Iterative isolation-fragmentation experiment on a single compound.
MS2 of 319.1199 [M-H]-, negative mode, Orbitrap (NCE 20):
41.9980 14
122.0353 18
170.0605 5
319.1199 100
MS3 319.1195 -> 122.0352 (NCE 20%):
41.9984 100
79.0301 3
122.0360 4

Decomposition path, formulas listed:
C18H15N4O2- -(C13H11NO)-> C5H4N3O-
1. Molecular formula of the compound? C18H16N4O2
2. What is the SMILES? O=C(NCCNC(=O)c1cnccn1)c1ccc2ccccc2c1
